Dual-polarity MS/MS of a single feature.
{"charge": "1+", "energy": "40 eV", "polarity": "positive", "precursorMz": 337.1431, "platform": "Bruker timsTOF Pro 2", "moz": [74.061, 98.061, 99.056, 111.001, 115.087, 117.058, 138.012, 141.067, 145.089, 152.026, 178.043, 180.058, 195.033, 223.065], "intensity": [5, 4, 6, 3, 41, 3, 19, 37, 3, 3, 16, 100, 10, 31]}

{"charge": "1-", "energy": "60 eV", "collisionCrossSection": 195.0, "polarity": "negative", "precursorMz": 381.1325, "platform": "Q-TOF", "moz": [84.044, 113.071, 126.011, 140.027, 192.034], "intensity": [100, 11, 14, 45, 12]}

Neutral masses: 336.1358 from 337.1431 as [M+H]+, 336.1343 from 381.1325 as [M+HCOO]-.
Question: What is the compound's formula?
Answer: C16H21ClN4O2
Question: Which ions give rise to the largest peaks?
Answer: from the [M+H]+ precursor, 223.065 C11H12ClN2O+; 180.058 C10H11ClN+; 141.067 C6H9N2O2+; 138.012 C7H5ClN+; 115.087 C5H11N2O+
Question: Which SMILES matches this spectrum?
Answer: C1CC(NC(=O)N2CC(NC(C)=O)C2)CN1c1ccc(Cl)cc1
